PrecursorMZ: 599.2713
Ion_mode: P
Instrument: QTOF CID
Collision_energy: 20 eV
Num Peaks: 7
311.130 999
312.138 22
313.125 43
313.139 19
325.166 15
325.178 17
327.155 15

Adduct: [2M+Na]+
Neutral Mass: 288.1409
Formula: C15H20N4S
